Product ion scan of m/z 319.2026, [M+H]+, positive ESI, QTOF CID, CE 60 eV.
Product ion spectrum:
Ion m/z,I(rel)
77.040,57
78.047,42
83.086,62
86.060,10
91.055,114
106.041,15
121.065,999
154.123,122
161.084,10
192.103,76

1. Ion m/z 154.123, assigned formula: C9H16NO+
2. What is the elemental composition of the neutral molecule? C18H26N2O3
3. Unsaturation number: 7
4. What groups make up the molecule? amide, methoxy, benzene ring
5. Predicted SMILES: COc1ccc(CC(=O)NCCNC(=O)CC2CCCC2)cc1
